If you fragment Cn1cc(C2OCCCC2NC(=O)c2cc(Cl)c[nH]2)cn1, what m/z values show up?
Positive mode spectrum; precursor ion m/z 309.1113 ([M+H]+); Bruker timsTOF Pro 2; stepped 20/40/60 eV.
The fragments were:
strong (>30%): 165.103
medium (5-30%): 95.061 [C5H7N2+] 109.077 [C6H9N2+] 127.991 [C5H3ClNO+] 137.072 182.130 [C9H16N3O+]
weak (<5%): 100.077 [C5H10NO+]
Collision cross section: 176.0
